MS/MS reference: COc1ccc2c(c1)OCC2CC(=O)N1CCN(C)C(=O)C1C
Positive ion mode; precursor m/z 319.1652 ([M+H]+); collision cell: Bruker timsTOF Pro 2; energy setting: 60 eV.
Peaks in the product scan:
121.0651 (100, C8H9O+), 91.0547 (11, C7H7+), 77.0387 (9, C6H5+), 149.0603 (8, C9H9O2+), 78.0466 (7, C6H6+), 106.0416 (2, C7H6O+)
Ion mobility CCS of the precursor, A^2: 172.1
